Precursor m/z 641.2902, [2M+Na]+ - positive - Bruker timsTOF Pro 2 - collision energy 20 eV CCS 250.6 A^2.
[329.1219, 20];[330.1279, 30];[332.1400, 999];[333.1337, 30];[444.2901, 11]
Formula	C15H23N3O2S
Precursor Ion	C30H46N6NaO4S2+
Rdbe	6
